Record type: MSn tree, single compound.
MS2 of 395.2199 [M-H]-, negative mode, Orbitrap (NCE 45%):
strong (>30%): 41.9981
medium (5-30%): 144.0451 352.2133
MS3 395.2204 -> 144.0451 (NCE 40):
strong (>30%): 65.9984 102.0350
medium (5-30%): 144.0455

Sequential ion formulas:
C21H27N6O2- -(C12H21N5O)-> C9H6NO-
{"formula": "C21H28N6O2", "name": "3-{1-[6-(azepan-1-yl)pyridine-3-carbonyl]piperidin-3-yl}-1H-pyrazole-5-carboxamide", "smiles": "NC(=O)c1cc(C2CCCN(C(=O)c3ccc(N4CCCCCC4)nc3)C2)[nH]n1"}
